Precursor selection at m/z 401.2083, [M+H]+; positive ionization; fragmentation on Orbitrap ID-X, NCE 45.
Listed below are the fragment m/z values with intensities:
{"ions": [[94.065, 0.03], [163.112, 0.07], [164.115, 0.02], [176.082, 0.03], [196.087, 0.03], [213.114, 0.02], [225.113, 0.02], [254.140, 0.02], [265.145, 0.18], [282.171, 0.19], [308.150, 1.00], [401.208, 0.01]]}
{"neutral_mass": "400.2012", "formula": "C23H24N6O", "fragments": "308.150 C17H18N5O+; 282.171 C16H20N5+; 265.145 C16H17N4+", "groups": "urea; benzene ring; pyridine; pyrrolidine; pyrimidine", "smiles": "O=C(Nc1ccccc1)N1CCC(Nc2nc(-c3cccnc3)nc3c2CCC3)C1"}
